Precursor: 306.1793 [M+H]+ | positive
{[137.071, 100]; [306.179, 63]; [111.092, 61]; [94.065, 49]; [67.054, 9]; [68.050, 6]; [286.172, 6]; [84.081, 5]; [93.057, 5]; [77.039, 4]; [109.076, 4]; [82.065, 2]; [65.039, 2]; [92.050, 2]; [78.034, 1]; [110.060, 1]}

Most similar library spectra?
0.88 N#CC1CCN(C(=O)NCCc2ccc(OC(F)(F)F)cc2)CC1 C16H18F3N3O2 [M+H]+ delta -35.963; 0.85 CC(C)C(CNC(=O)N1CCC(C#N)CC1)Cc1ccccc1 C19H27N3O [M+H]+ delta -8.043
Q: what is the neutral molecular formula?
C14H22F3N3O
Groups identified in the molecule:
nitrile; urea; piperidine; trifluoromethyl
Assigned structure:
CC(C)(C)CC(NC(=O)N1CCC(C#N)CC1)C(F)(F)F
Which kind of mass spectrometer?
Bruker timsTOF Pro 2
Collision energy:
stepped 20/40/60 eV
Collision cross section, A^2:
169.8
